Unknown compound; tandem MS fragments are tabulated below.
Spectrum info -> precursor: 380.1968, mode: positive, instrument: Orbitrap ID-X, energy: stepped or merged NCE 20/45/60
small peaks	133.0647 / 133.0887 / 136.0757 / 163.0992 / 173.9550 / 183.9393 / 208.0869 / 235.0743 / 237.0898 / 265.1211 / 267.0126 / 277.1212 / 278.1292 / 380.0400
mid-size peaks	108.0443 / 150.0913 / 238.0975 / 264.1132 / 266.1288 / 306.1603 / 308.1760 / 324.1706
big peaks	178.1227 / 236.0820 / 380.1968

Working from [M+H]+: M = 380.1968 - 1.0073 = 379.1895 Da.
28 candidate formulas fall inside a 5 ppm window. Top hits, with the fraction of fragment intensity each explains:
C22H25N3O3 -0.2 ppm, 96%
C13H27FN7O3P -0.5 ppm, 90%
C12H23F2N9O3 +0.9 ppm, 91%
C14H27ClFN7O2 -0.9 ppm, 86%
C15H22FN9O2 +3.9 ppm, 74%
Selected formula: C22H25N3O3 (error -0.2 ppm, RDBE 12).
With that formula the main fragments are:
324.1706 C19H22N3O2+, loss of C3H4O
308.1760 C19H22N3O+, loss of C3H4O2
306.1603 C19H20N3O+, loss of C3H6O2
266.1288 C16H16N3O+, loss of C6H10O2
264.1132 C16H14N3O+, loss of C6H12O2
238.0975 C14H12N3O+, loss of C8H14O2
178.1227 C11H16NO+, loss of C11H10N2O2
150.0913 C9H12NO+, loss of C13H14N2O2
Solution: ethyl 4-[(4-ethoxyphenyl)(propyl)amino]quinazoline-2-carboxylate (C22H25N3O3), SMILES CCCN(c1ccc(OCC)cc1)c1nc(C(=O)OCC)nc2ccccc12.
